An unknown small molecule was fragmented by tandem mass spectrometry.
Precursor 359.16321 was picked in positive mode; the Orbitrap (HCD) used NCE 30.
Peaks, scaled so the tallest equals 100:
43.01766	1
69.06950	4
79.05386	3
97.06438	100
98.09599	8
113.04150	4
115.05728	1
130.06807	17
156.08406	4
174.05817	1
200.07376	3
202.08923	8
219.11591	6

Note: [M+H]+ assumed; M = 359.16321 - 1.0073 = 358.1559 Da.
Note: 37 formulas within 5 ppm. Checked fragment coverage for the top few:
C14H28F2N2O2S2 -0.3 ppm, 97%
C16H26N2O5S -0.9 ppm, 100%
C11H27ClN6O3S +1.5 ppm, 97%
C10H27N6O4PS +2.0 ppm, 100%
C13H27FN2O6S -4.1 ppm, 97%
Coverage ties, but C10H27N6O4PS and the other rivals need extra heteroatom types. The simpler C16H26N2O5S is right (-0.9 ppm; RDBE 5).
With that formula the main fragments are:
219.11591 C9H19N2O2S+, loss of C7H8O3
202.08923 C9H16NO2S+, loss of C7H11NO3
130.06807 C6H12NS+, loss of C10H15NO5
113.04150 C6H9S+, loss of C10H18N2O5
98.09599 C6H12N+, loss of C10H15NO5S
97.06438 C6H9O+, loss of C10H18N2O4S
69.06950 C5H9+, loss of C11H18N2O5S
Our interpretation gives Cilastatin (C16H26N2O5S): CC1(C)CC1C(=O)NC(=CCCCCSCC(N)C(=O)O)C(=O)O
